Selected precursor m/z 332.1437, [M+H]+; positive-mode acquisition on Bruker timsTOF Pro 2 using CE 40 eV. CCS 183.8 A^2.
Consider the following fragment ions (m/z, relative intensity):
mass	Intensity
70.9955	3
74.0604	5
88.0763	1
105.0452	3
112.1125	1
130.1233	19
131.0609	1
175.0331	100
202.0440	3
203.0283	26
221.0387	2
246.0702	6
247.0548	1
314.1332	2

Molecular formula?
C17H21N3O2S
Structure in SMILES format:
CC(C)C1CN(C(=O)Cc2csc(-c3cccnc3)n2)CCO1
Identify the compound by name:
1-[2-(propan-2-yl)morpholin-4-yl]-2-[2-(pyridin-3-yl)-1,3-thiazol-4-yl]ethan-1-one
